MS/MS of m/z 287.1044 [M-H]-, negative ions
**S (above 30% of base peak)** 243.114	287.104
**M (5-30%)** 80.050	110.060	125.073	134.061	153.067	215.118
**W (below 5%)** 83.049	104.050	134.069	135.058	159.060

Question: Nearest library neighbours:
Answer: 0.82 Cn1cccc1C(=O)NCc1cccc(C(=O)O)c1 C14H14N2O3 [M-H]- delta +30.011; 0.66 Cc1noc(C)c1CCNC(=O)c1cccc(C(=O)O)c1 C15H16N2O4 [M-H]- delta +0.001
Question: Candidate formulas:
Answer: C9H22Cl2N4O2 (-1.1 ppm), C15H16N2O4 (+2.3 ppm), C13H18F2N2OS (+3.1 ppm), C10H17ClN6O2 (+5.3 ppm), C14H19F2O2P (+9.0 ppm); 38 CHNOPSFCl formulas within 10 ppm
Question: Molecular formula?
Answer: C15H16N2O4
Question: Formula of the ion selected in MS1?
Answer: C15H15N2O4-
Question: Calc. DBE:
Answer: 9
Question: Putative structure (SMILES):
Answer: CC(C)c1ocnc1C(=O)NCc1ccc(C(=O)O)cc1
Question: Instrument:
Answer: Bruker timsTOF Pro 2
Question: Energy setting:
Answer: stepped 20/40/60 eV
Question: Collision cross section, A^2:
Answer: 185.8
